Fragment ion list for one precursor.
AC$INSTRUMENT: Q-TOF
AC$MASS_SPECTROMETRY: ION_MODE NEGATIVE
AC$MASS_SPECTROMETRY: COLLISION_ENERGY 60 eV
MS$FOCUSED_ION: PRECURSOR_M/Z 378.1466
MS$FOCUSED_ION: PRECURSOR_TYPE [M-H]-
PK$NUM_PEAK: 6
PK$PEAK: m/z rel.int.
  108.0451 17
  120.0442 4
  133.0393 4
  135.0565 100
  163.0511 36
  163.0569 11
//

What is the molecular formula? C21H21N3O4
Assigned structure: Cn1c(=O)oc2ccc(NC(=O)C3CCN(C(=O)c4ccccc4)CC3)cc21
Name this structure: 1-benzoyl-N-(3-methyl-2-oxo-2,3-dihydro-1,3-benzoxazol-5-yl)piperidine-4-carboxamide
